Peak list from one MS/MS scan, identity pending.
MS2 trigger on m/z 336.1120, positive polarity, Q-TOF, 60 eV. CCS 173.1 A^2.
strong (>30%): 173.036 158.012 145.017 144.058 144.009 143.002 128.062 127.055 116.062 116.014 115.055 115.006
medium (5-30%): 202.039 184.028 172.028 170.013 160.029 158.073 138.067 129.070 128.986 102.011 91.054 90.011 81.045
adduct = [M+H]+
neutral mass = 335.1037
formula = C16H18ClN3O3
rdbe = 9
smiles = COc1cccc(C2CC(O)CN2c2nc(OC)ncc2Cl)c1
